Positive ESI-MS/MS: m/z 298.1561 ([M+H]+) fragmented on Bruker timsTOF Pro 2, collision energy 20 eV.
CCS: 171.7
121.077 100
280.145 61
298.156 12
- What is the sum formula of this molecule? C17H19N3O2
- What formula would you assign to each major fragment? 280.145 C17H18N3O+, 121.077 C7H9N2+
- What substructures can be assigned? carboxylic acid, aniline nitrogen, benzene ring, pyrazole
- Structure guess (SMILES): O=C(O)c1cccc2c1CCCN2Cc1cc2n(n1)CCC2
